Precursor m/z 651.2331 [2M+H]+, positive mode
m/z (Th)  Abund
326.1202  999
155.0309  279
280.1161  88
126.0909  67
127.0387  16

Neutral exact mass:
325.1126
Which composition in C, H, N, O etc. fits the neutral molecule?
C16H17F2NO4
Major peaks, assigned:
326.1202 C16H18F2NO4+; 126.0909 C7H12NO+
In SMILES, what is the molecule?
O=C(c1ccc(C(F)F)cc1)N1CC2COCCC2(C(=O)O)C1
Instrument:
Bruker timsTOF Pro 2
Collision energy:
stepped 20/40/60 eV
CCS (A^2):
250.7
